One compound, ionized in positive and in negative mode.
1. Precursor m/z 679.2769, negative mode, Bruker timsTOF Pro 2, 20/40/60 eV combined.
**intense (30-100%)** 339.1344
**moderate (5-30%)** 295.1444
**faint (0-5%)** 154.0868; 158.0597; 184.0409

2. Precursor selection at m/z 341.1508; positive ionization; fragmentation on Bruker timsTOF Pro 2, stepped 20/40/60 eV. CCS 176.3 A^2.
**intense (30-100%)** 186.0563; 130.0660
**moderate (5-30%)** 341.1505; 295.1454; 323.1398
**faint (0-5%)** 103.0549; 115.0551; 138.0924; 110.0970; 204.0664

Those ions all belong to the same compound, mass 340.1421 from 679.2769 as [2M-H]-, 340.1435 from 341.1508 as [M+H]+.
- Identify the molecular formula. C19H20N2O4
- Label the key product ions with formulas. from the [2M-H]- precursor, 339.1344 C19H19N2O4-; 295.1444 C18H19N2O2-
- Report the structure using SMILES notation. c12ccccc1nc(O)c(C(=O)N1CC3CCCC3(C(=O)O)C1)c2C
